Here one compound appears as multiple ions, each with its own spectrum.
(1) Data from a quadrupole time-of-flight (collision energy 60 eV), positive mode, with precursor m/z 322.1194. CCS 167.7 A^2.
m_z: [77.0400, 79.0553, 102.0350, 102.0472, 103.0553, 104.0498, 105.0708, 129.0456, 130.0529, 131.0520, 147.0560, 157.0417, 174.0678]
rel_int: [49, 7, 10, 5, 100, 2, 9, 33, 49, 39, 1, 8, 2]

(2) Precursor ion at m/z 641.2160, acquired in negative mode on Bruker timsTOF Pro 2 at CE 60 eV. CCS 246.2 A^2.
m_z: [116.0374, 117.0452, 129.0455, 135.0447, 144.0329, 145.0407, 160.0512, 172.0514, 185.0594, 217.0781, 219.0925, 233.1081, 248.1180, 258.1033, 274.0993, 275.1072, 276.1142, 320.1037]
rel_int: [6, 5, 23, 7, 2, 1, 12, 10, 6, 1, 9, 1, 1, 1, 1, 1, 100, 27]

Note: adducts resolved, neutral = 321.1121 from 322.1194 as [M+H]+; 321.1116 from 641.2160 as [2M-H]-.
{"formula": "C18H15N3O3", "fragments": "from the [M+H]+ precursor, 131.0520 C9H7O+, 130.0529 C8H6N2+, 129.0456 C8H5N2+, 103.0553 C8H7+, 77.0400 C6H5+", "smiles": "O=C(O)c1ccc(CCNC(=O)c2ccc3nccnc3c2)cc1"}
